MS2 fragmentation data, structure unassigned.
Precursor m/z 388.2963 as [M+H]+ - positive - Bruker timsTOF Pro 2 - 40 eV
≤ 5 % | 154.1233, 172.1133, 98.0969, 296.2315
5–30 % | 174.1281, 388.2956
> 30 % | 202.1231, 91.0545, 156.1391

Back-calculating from [M+H]+, 388.2963 - 1.0073 yields a neutral mass of 387.2890 Da.
Within 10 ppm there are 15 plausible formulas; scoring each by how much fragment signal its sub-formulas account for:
C23H37N3O2 +1.2 ppm, 100%
C18H38ClN7 +3.4 ppm, 47%
C19H33N9 +8.1 ppm, 79%
C18H35F2N7 -8.2 ppm, 70%
The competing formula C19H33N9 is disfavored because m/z 156.1391, explained by C23H37N3O2 as C9H18NO+, is not a subformula ion of it.
Final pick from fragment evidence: C23H37N3O2, at +1.2 ppm, RDBE 7.
Product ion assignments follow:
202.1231 C13H16NO+, loss of C10H22N2O
174.1281 C12H16N+, loss of C11H22N2O2
156.1391 C9H18NO+, loss of C14H20N2O
91.0545 C7H7+, loss of C16H31N3O2; benzyl/tropylium
So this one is 1-benzyl-N-{[1-(2-hydroxypropyl)piperidin-4-yl]methyl}-N-methylpiperidine-4-carboxamide, C23H37N3O2, with SMILES CC(O)CN1CCC(CN(C)C(=O)C2CCN(Cc3ccccc3)CC2)CC1.
